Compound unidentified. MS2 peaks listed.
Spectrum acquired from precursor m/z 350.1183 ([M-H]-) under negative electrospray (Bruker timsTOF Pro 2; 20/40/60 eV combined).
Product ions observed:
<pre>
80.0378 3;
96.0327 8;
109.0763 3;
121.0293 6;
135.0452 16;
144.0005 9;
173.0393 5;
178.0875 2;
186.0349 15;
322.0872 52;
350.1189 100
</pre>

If [M-H]- is correct, the neutral compound is 350.1183 + 1.0073 = 351.1256 Da.
Filtering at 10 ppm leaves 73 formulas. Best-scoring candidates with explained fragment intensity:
C16H21N3O4S +0.9 ppm, 97%
C13H22FN3O5S -2.4 ppm, 97%
C11H22ClN7O2S +3.3 ppm, 97%
C10H22N7O3PS +3.8 ppm, 97%
Rather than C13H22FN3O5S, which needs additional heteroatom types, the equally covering C16H21N3O4S is selected (+0.9 ppm, RDBE 8).
The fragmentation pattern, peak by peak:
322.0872 C14H16N3O4S-, loss of ethylene (C2H4)
173.0393 C6H9N2O2S-, loss of C10H11NO2
144.0005 C4H4N2O2S-, loss of C12H16NO2
135.0452 C8H7O2-, loss of C8H13N3O2S
121.0293 C7H5O2-, loss of C9H15N3O2S
Fragments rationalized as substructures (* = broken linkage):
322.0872 *n1cc(S(=O)(=O)N2CCOC(c3cccc(O)c3)C2)nc1C
173.0393 *S(=O)(=O)c1cn(CC)c(C)n1
144.0005 *n1cc(S(*)(=O)=O)nc1C
121.0293 *OC(*)c1cccc(O)c1
The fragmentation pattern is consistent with CCn1cc(S(=O)(=O)N2CCOC(c3cccc(O)c3)C2)nc1C, formula C16H21N3O4S.
